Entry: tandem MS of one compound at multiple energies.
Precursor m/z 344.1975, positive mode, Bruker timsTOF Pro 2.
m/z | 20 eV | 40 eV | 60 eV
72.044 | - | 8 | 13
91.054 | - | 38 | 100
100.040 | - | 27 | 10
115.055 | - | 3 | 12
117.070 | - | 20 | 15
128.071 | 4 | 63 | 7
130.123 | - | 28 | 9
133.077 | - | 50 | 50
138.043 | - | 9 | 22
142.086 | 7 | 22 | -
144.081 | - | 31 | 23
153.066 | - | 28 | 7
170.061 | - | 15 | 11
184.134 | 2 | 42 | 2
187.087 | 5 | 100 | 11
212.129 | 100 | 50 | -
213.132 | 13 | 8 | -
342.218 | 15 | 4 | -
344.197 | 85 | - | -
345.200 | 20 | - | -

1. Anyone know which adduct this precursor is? [M+H]+
2. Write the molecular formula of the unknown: C19H25N3O3
3. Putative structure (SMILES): CCN(CC1CCOC1)C(=O)CCc1nc(-c2ccc(C)cc2)no1
